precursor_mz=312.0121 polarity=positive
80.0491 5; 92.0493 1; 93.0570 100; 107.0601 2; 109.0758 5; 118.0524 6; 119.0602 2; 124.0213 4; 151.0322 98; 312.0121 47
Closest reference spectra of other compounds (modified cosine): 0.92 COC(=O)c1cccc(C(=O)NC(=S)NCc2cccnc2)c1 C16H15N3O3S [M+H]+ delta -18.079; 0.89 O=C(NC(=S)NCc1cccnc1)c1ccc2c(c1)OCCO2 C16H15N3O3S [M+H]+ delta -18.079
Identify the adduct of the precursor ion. [M+H]+
Which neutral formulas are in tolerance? C13H11Cl2N3S (-0.8 ppm), C11H7ClFN5OS (+1.4 ppm), C8H8ClF2N5O2S (-2.3 ppm); 32 CHNOPSFCl formulas within 5 ppm
Q: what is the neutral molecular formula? C13H11Cl2N3S
Calculated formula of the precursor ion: C13H12Cl2N3S+
Fragment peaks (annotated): 151.0322 C7H7N2S+; 109.0758 C6H9N2+; 93.0570 C6H7N+; 80.0491 C5H6N+
Translate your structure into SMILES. S=C(NCc1ccncc1)Nc1ccc(Cl)cc1Cl
Instrument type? Orbitrap ID-X
Collision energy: stepped or merged NCE 20/30/60
